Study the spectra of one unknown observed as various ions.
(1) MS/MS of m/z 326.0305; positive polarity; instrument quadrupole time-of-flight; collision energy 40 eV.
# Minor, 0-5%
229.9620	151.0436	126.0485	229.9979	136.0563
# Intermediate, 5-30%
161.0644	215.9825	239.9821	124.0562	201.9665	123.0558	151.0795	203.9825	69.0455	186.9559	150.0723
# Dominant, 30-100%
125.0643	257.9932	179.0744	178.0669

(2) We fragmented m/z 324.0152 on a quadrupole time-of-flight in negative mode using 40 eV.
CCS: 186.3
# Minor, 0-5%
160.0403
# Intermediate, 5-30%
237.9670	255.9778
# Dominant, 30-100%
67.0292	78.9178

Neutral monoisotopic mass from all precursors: 325.0232 from 326.0305 as [M+H]+; 325.0225 from 324.0152 as [M-H]-.
{"formula": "C13H13BrFN3O", "fragments": "from the [M+H]+ precursor, 257.9932 C10H10BrFNO+, 179.0744 C10H10FNO+, 178.0669 C10H9FNO+, 161.0644 C10H8FN+, 125.0643 C7H8FN+", "smiles": "Cc1cc(F)c(Br)cc1NC(=O)CCn1cccn1"}
